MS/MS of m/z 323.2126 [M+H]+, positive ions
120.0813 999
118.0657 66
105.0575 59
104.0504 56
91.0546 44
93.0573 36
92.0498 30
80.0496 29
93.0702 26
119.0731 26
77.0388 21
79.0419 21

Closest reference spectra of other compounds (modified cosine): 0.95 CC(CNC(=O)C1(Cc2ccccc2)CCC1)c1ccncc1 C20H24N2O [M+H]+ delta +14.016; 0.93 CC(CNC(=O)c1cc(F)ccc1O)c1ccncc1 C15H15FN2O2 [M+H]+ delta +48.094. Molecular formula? C21H26N2O. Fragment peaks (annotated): 120.0813 C8H10N+, 118.0657 C8H8N+, 105.0575 C7H7N+, 104.0504 C7H6N+, 93.0573 C6H7N+, 91.0546 C7H7+. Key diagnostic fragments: 91.0546 = benzyl/tropylium; 77.0388 = phenyl. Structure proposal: CC(CNC(=O)c1ccc(C2CCCCC2)cc1)c1ccncc1. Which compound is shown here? 4-cyclohexyl-N-[2-(pyridin-4-yl)propyl]benzamide. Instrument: Bruker timsTOF Pro 2. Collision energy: 60 eV. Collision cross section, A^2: 192.4.
